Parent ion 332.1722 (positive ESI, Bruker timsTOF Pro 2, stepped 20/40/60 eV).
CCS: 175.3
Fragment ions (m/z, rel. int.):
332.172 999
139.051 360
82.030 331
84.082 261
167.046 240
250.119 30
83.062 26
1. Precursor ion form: [M+H]+
2. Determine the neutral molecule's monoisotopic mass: 331.1644
3. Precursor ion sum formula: C16H22N5O3+
4. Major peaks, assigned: 139.051 C6H7N2O2+, 84.082 C5H10N+, 82.030 C4H4NO+
5. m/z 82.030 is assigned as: C4H4NO+
6. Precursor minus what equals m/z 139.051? C10H15N3O
7. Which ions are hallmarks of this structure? 84.082 = tetrahydropyridinium (piperidine type)
8. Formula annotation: C16H21N5O3
9. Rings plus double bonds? 9
10. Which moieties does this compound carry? amide; piperidine; imidazole; pyrimidine
11. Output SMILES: Cc1nccn1C1CCCN(C(=O)Cn2ccc(=O)n(C)c2=O)C1
12. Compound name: 3-methyl-1-{2-[3-(2-methyl-1H-imidazol-1-yl)piperidin-1-yl]-2-oxoethyl}-1,2,3,4-tetrahydropyrimidine-2,4-dione
